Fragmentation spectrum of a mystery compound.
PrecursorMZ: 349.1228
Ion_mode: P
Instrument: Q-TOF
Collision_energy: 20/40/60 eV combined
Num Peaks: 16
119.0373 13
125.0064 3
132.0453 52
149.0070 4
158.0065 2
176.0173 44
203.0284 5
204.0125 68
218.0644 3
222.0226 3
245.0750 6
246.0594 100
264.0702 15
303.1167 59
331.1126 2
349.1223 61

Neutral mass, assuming [M+H]+: 349.1228 - 1.0073 = 348.1155 Da.
Of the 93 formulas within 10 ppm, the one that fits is C17H20N2O4S (+3.3 ppm, RDBE 9).
Fragment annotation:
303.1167 C16H19N2O2S+, loss of formic acid (or H2O + CO) (CH2O2)
246.0594 C13H12NO2S+, loss of C4H9NO2
245.0750 C13H13N2OS+, loss of C4H8O3
204.0125 C10H6NO2S+, loss of C7H15NO2
176.0173 C9H6NOS+, loss of C8H15NO3
Interpreted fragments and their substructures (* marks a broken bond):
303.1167 *C(C)(C)NC(=O)c1csc(-c2ccc(OC(C)C)cc2)n1
246.0594 *C(=O)c1csc(-c2ccc(OC(C)C)cc2)n1
245.0750 *c1ccc(-c2nc(C(=O)NC(*)(C)C)cs2)cc1
204.0125 *Oc1ccc(-c2nc(C(*)=O)cs2)cc1
In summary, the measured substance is CC(C)Oc1ccc(-c2nc(C(=O)NC(C)(C)C(=O)O)cs2)cc1, of composition C17H20N2O4S.
